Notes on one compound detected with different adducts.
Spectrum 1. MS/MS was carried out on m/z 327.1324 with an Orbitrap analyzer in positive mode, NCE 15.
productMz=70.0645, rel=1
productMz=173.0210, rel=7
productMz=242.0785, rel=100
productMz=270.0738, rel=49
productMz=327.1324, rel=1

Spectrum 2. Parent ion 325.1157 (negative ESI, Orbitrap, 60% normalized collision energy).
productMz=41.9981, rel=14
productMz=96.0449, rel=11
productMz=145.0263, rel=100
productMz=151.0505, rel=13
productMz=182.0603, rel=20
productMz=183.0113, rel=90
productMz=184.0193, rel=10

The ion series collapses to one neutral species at 326.1251 from 327.1324 as [M+H]+; 326.1230 from 325.1157 as [M-H]-.
formula	C16H17F3N2O2
fragments	from the [M-H]- precursor, 182.0603 C12H8NO-; 151.0505 C7H7N2O2-; 145.0263 C7H4F3-; 96.0449 C5H6NO-; 41.9981 CNO-
smiles	O=C(NC1CC1)C1CCCN1C(=O)c1cccc(C(F)(F)F)c1
